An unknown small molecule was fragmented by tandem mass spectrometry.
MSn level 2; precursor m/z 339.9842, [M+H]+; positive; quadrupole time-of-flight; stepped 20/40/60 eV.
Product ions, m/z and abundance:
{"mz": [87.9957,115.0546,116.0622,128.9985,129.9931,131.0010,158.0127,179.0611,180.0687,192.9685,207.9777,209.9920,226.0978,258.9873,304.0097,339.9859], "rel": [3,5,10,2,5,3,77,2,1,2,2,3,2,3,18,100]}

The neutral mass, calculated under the [M+H]+ assumption, is 339.9842 - 1.0073 = 338.9769 Da.
Allowing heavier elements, C13H11BrClN3O fits at -1.4 ppm (RDBE 9).
Product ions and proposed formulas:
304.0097 C13H11BrN3O+, loss of hydrogen chloride (ClH)
158.0127 C5H5ClN3O+, loss of C8H7Br
129.9931 C4H3ClN2O+, loss of C9H9BrN
116.0622 C9H8+, loss of C4H4BrClN3O
115.0546 C9H7+, loss of C4H5BrClN3O
Parts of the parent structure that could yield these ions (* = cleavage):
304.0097 *c1c(N2CCc3cc(Br)ccc3C2)cn[nH]c1=O
129.9931 *c1cn[nH]c(=O)c1Cl
These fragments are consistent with 5-(6-bromo-1,2,3,4-tetrahydroisoquinolin-2-yl)-4-chloro-2,3-dihydropyridazin-3-one, C13H11BrClN3O (O=c1[nH]ncc(N2CCc3cc(Br)ccc3C2)c1Cl).
